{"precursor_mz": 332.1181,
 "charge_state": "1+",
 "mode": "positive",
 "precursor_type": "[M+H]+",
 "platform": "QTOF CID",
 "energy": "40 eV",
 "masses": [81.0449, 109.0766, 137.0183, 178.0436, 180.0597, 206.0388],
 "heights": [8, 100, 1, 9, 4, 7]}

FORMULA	C15H17N5O2S
SMILES	Cc1nc(-c2cnn(C)c2)sc1C(=O)OCCCn1cccn1
